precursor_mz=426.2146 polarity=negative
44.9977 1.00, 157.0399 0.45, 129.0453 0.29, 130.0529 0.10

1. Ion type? [M+HCOO]-
2. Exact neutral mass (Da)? 381.2165
3. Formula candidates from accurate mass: C21H27N5O2 (-0.2 ppm), C17H32FNO7 (+0.3 ppm), C12H29FN9O2P (-0.5 ppm), C16H30F3N5S (-2.6 ppm), C15H33Cl2N7 (-2.8 ppm); 17 CHNOPSFCl formulas within 5 ppm
4. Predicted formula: C21H27N5O2
5. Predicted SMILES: CC1(C)CN(C(=O)Cc2ccc(-n3cnnn3)cc2)CC2(CC3CCC2C3)O1
6. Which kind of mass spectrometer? Orbitrap ID-X
7. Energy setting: 60% (normalized)
